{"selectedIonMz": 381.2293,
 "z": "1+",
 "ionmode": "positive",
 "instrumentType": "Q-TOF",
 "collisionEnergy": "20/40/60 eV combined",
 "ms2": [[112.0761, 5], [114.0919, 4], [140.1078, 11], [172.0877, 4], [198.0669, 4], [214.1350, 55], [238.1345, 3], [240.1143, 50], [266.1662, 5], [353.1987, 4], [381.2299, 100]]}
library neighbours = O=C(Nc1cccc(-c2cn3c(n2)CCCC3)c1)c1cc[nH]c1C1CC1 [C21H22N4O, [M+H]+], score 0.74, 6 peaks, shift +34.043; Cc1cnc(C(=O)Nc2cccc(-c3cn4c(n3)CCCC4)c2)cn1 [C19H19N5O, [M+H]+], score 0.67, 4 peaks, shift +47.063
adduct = [M+H]+
neutral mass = 380.2212
formula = C22H28N4O2
neutral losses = C2H4 (ethylene) to 353.1987
smiles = O=C(Nc1ccc(-c2ncc3n2CCCC3)cc1)C1(N2CCOCC2)CCC1
